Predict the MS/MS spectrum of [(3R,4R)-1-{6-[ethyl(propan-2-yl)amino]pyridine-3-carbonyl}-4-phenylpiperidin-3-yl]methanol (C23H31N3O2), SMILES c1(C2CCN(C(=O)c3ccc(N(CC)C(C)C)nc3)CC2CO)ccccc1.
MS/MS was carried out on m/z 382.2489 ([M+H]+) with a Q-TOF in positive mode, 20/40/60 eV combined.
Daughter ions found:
Product m/z;intensity
78.0338;2.8
82.0653;4.7
91.0544;5.1
93.0450;3.3
94.0652;2.8
106.0289;3.8
117.0702;3.3
121.0402;10.0
123.0558;4.9
129.0704;3.6
149.0716;76.4
151.0872;20.6
190.1232;2.1
191.1189;6.5
340.2024;45.2
382.2495;100.0
